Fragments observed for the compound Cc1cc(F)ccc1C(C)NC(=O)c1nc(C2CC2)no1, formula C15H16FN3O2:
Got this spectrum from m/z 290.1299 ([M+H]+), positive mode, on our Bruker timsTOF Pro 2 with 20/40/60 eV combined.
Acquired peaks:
Faint [0-5%] at m/z 116.0632; 96.0367; 74.0169.
Moderate [5-30%] at m/z 135.0614; 133.0441; 117.0708; 115.0551; 109.0452; 91.0544.
Intense [30-100%] at m/z 137.0765.
